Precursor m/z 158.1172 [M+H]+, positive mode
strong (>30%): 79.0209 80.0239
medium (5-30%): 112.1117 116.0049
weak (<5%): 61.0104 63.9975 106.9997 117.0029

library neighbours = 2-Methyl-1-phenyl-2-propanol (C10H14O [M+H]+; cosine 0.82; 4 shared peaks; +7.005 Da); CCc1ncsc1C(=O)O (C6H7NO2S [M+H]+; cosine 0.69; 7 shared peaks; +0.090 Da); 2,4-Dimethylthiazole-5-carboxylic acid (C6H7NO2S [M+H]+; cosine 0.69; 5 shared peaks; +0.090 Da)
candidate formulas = C8H15NO2 (-2.3 ppm)
formula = C8H15NO2
instrument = Orbitrap ID-X
collision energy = 20% (normalized)
